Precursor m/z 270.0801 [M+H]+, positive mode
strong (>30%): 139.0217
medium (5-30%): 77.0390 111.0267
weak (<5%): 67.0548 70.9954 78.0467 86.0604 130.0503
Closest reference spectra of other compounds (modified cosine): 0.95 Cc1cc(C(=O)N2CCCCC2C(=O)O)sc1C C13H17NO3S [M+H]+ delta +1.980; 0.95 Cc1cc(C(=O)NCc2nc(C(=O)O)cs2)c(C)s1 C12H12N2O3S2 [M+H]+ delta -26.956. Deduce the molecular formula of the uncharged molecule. C12H15NO4S. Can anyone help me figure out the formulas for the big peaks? 139.0217 C7H7OS+; 111.0267 C6H7S+. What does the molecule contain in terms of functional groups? carboxylic acid, amide, morpholine, thiophene. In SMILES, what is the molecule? Cc1cc(C(=O)N2CCOC(C(=O)O)C2)c(C)s1. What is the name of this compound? 4-(2,5-dimethylthiophene-3-carbonyl)morpholine-2-carboxylic acid. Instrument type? Bruker timsTOF Pro 2. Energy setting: 40 eV. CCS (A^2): 156.8.
